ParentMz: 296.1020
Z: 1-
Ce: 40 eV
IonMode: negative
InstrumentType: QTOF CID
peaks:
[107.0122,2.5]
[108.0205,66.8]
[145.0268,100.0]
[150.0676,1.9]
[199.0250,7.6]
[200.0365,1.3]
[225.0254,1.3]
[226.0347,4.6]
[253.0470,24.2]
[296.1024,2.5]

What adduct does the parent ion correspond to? [M-H-H2O]-. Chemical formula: C14H16F3N3O2. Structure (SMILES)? CCNC(=O)N1CCNC(=O)C1c1ccccc1C(F)(F)F.
